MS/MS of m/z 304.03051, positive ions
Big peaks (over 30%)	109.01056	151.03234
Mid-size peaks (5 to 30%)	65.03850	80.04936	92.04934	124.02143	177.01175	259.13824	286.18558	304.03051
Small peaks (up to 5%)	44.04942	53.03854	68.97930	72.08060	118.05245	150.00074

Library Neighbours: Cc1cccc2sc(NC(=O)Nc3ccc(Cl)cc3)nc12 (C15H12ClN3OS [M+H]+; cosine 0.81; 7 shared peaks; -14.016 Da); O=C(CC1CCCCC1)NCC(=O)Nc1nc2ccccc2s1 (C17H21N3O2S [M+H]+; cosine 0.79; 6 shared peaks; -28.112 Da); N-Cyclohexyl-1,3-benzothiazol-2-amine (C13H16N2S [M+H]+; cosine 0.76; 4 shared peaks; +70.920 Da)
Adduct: [M+H]+
Formula: C14H10ClN3OS
Groups: urea, benzene ring, thiazole, aryl chloride
Name: N-(1,3-benzothiazol-2-yl)-N'-(2-chlorophenyl)urea
Smiles: C(=O)(Nc1nc2ccccc2s1)Nc1ccccc1Cl
Instrument: Orbitrap ID-X, MSn scans merged into one pseudo-MS2
Collision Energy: merged NCE 20/30/40/60
